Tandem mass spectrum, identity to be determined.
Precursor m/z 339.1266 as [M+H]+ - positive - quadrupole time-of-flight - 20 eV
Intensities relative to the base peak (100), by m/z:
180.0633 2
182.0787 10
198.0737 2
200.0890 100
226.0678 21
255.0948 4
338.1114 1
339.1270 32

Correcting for [M+H]+, the parent compound comes out at 339.1266 - 1.0073 = 338.1193 Da.
Taking C15H16F2N4O3 from the 73 candidates at 10 ppm (+0.8 ppm error, RDBE 9).
Sub-formulas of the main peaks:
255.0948 C12H13F2N2O2+, loss of C3H4N2O
226.0678 C11H10F2NO2+, loss of C4H7N3O
200.0890 C10H12F2NO+, loss of C5H5N3O2
182.0787 C10H10F2N+, loss of C5H7N3O3
These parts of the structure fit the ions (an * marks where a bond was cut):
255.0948 *CNC(=O)N1CCOC(c2ccc(F)cc2F)C1
226.0678 *C(=O)N1CCOC(c2ccc(F)cc2F)C1
200.0890 *N1CCOC(c2ccc(F)cc2F)C1
Match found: C15H16F2N4O3 / Cc1nonc1CNC(=O)N1CCOC(c2ccc(F)cc2F)C1
